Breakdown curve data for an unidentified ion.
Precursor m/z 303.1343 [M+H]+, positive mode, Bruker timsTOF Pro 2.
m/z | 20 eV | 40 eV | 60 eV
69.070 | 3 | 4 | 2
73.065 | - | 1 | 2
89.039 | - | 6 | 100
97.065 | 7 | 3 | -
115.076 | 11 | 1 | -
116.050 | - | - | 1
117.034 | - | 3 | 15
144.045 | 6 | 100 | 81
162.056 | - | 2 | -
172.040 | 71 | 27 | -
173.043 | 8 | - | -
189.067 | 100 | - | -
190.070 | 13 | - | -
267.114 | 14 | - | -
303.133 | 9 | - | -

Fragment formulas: 267.114 C16H15N2O2+, 189.067 C10H9N2O2+, 172.040 C10H6NO2+, 144.045 C9H6NO+, 115.076 C6H11O2+. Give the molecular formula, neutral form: C16H18N2O4. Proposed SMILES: CC(C)(CCC(=O)O)NC(=O)c1cc2ccccc2c(=O)[nH]1.
